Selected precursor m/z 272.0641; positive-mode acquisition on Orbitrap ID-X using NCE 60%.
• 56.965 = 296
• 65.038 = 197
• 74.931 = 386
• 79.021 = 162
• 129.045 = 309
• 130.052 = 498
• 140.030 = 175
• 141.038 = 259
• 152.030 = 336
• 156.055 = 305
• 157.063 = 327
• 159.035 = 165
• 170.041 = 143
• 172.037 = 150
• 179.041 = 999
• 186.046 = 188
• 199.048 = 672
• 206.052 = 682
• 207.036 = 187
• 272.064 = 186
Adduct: [M+H]+
Neutral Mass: 271.0569
Formula: C11H8F3N3O2
Smiles: O=C(O)c1cnn2c(C(F)(F)F)cc(C3CC3)nc12
Name: 5-cyclopropyl-7-(trifluoromethyl)pyrazolo[1,5-a]pyrimidine-3-carboxylic acid
